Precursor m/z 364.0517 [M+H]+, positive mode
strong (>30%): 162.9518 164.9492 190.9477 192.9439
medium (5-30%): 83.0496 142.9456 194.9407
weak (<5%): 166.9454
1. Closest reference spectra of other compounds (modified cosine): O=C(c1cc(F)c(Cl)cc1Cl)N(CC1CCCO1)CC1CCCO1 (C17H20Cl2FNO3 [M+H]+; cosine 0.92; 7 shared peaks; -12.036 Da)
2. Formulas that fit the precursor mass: C15H16Cl2FNO4 (+1.1 ppm), C10H15ClN7O2PS (+2.8 ppm), C17H15ClNO4P (+4.7 ppm); 135 CHNOPSFCl formulas within 10 ppm
3. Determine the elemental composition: C15H16Cl2FNO4
4. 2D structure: O=C(O)CCN(C(=O)c1cc(F)c(Cl)cc1Cl)C1CCOCC1
5. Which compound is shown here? 3-[1-(2,4-dichloro-5-fluorophenyl)-N-(oxan-4-yl)formamido]propanoic acid
6. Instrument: Bruker timsTOF Pro 2
7. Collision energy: 60 eV
8. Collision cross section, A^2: 174.1
